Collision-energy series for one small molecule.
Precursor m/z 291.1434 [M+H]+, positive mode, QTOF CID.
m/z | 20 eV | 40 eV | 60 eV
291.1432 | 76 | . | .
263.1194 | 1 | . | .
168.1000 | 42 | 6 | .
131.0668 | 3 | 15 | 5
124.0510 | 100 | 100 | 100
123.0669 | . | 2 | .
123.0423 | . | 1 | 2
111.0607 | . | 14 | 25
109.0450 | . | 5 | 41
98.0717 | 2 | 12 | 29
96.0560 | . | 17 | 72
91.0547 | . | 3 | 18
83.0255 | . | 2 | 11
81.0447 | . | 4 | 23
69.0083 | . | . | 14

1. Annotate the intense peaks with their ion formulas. 168.1000 C7H13F3N+, 131.0668 C7H9F2+, 124.0510 C5H6N3O+, 111.0607 C7H8F+, 109.0450 C7H6F+, 98.0717 C4H8N3+, 96.0560 C4H6N3+, 81.0447 C4H5N2+
2. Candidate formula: C12H17F3N4O
3. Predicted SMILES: Cn1ccc(NC(=O)NC(C2CCCC2)C(F)(F)F)n1
